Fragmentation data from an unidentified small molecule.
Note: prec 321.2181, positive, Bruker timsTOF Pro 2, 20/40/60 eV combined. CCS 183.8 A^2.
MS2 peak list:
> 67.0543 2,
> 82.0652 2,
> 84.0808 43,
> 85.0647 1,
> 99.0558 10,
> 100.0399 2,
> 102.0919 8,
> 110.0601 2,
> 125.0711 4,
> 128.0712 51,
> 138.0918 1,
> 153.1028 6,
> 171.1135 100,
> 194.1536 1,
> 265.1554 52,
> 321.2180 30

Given [M+H]+, one obtains M = 321.2181 - 1.0073 = 320.2108 Da.
Entry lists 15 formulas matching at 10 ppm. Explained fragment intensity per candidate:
C18H28N2O3 +2.6 ppm, 100%
C12H29N6O2P +5.8 ppm, 100%
C11H25FN8O2 +7.4 ppm, 100%
Parsimony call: C18H28N2O3 (+2.6 ppm, RDBE 6) beats C12H29N6O2P, which covers the fragments equally but needs more heteroatom kinds.
Fragment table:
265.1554 C14H21N2O3+, loss of butene (C4H8)
171.1135 C8H15N2O2+, loss of C10H14O
128.0712 C6H10NO2+, loss of C12H19NO
99.0558 C4H7N2O+, loss of C14H22O2
84.0808 C5H10N+, loss of C13H19NO3; tetrahydropyridinium (piperidine type)
Substructure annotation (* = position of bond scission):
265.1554 *c1ccccc1OCCNC(=O)N1CCC(O)CC1
171.1135 *CCNC(=O)N1CCC(O)CC1
128.0712 *C(=O)N1CCC(O)CC1
84.0808 *C1CCN(*)CC1
Here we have N-[2-(2-tert-butylphenoxy)ethyl]-4-hydroxypiperidine-1-carboxamide, C18H28N2O3, whose SMILES is O=C(NCCOc1ccccc1C(C)(C)C)N1CCC(O)CC1.
